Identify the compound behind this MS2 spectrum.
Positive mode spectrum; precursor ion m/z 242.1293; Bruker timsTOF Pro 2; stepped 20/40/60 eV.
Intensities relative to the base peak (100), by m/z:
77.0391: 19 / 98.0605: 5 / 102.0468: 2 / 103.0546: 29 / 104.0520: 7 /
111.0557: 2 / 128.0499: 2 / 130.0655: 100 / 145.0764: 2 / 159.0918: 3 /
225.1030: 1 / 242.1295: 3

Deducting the [M+H]+ adduct from the precursor gives 242.1293 - 1.0073 = 241.1220 Da.
Candidate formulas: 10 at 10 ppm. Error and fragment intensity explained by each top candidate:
C14H15N3O +2.1 ppm, 96%
C11H16FN3O2 -2.6 ppm, 33%
C12H20NO2P -4.7 ppm, 32%
C7H12FN9 +8.5 ppm, 92%
Top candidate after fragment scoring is C14H15N3O at +2.1 ppm with RDBE 9.
Working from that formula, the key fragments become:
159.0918 C10H11N2+, loss of C4H5NO
130.0655 C9H8N+, loss of C5H8N2O
103.0546 C8H7+, loss of C6H9N3O
98.0605 C5H8NO+, loss of C9H8N2
77.0391 C6H5+, loss of C8H11N3O; phenyl
Each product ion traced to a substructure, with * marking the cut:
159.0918 *CNCc1ccc(C#N)c(C)c1
130.0655 *Cc1ccc(C#N)c(C)c1
103.0546 *Cc1ccc(*)c(C)c1
98.0605 *Cc1cc(C)on1
Correct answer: Cc1cc(CNCc2ccc(C#N)c(C)c2)no1 with formula C14H15N3O
